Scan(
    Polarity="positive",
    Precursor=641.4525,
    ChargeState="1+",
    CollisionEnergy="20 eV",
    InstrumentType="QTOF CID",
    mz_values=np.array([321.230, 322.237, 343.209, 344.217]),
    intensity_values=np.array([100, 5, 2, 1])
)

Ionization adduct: [2M+H]+
Write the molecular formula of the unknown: C17H28N4O2
Peak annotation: 321.230 C17H29N4O2+
Sum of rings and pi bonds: 6
